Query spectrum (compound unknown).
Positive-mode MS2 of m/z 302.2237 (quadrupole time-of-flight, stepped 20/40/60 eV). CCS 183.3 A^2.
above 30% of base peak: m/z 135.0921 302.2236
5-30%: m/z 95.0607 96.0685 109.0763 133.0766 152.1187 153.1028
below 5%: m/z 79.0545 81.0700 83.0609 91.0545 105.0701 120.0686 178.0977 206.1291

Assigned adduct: [M+H]+. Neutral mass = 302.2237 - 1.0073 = 301.2164 Da.
8 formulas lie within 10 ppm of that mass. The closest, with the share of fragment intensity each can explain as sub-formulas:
C15H28FN3O2 -0.4 ppm, 50%
C18H27N3O +3.4 ppm, 100%
C15H31N3OS -7.8 ppm, 50%
C11H24FN9 +8.5 ppm, 77%
Most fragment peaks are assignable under C18H27N3O, so it is kept (+3.4 ppm, RDBE 7).
With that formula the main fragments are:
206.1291 C11H16N3O+, loss of C7H12
152.1187 C8H14N3+, loss of C10H14O
135.0921 C8H11N2+, loss of C10H17NO
133.0766 C8H9N2+, loss of C10H19NO
120.0686 C7H8N2+, loss of C11H20NO
109.0763 C6H9N2+, loss of C12H19NO
96.0685 C5H8N2+, loss of C13H20NO
95.0607 C5H7N2+, loss of C13H21NO
91.0545 C7H7+, loss of C11H21N3O
Assigned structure Cc1cn2c(n1)CCC(NC(=O)C1CC1C1CCCCC1)C2; molecular formula C18H27N3O.
The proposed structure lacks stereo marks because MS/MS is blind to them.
